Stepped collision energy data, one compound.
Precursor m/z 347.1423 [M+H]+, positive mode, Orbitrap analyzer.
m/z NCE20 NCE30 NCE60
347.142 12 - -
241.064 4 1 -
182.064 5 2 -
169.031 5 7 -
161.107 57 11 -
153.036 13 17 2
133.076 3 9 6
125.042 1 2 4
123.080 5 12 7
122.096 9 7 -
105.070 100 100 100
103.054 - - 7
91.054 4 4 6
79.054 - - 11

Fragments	161.107 C10H13N2+, 153.036 C8H9OS+, 105.070 C8H9+, 79.054 C6H7+
Formula	C18H22N2O3S
Smiles	Cc1ccc(C)c(S(=O)(=O)NCC(=O)NCCc2ccccc2)c1
